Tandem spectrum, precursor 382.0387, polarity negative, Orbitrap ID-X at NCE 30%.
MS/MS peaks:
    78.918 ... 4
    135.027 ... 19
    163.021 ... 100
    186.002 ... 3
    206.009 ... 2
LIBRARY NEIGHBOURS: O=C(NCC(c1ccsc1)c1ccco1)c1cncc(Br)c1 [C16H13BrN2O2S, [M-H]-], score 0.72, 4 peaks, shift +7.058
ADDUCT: [M-H]-
NEUTRAL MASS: 383.0461
CANDIDATE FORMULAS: C17H15F2NO3S2 (-0.4 ppm), C11H18Cl2F3N3O2S (+2.8 ppm), C15H15ClFN5S2 (+4.8 ppm); 84 CHNOPSFCl formulas within 5 ppm
FORMULA: C17H15F2NO3S2
SMILES: O=S(=O)(Cc1cc(F)ccc1F)NCC(c1ccco1)c1cccs1
